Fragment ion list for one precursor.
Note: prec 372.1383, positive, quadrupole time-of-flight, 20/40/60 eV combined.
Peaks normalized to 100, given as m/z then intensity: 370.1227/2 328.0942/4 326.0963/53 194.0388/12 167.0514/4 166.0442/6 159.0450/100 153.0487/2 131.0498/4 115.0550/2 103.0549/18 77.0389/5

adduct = [M+H]+
neutral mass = 371.1304
precursor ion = C19H22N3O3S+
fragments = 326.0963 C17H16N3O2S+; 194.0388 C8H8N3OS+; 166.0442 C7H8N3S+; 159.0450 C10H7O2+; 131.0498 C9H7O+; 103.0549 C8H7+; 77.0389 C6H5+
neutral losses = C2H6O (ethanol) to 326.0963
diagnostic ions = 77.0389 = phenyl
formula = C19H21N3O3S
rdbe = 11
groups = amide; aniline nitrogen; benzene ring; piperazine; furan; thiazole
smiles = CCOCc1c(C(=O)N2CCN(c3nccs3)CC2)oc2ccccc12
